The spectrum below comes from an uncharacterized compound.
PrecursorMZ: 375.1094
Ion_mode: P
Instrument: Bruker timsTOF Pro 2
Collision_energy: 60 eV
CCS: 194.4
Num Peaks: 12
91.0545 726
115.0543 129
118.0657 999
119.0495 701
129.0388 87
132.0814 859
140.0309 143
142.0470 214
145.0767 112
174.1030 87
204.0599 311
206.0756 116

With [M+H]+ as the ion type, we get M = 375.1094 - 1.0073 = 374.1021.
A 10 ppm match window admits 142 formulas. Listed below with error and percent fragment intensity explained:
C13H14N10O2S -0.2 ppm, 100%
C17H15FN4O5 -1.4 ppm, 100%
C13H11F5N8 -1.5 ppm, 100%
C18H16F2N4OS +2.2 ppm, 100%
In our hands C18H16F2N4OS and C13H11F5N8 covered the product ions equally; we went with C18H16F2N4OS (+2.2 ppm, RDBE 12).
Product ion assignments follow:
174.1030 C10H12N3+, loss of C8H5F2NOS
142.0470 C7H6F2N+, loss of C11H11N3OS
140.0309 C7H4F2N+, loss of C11H13N3OS
91.0545 C7H7+, loss of C11H10F2N4OS
The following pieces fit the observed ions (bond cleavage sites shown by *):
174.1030 *c1nnc(-c2cccc(C)c2)n1C
91.0545 *c1cccc(C)c1
All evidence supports C18H16F2N4OS with the connectivity Cc1cccc(-c2nnc(SCC(=O)Nc3ccc(F)c(F)c3)n2C)c1.
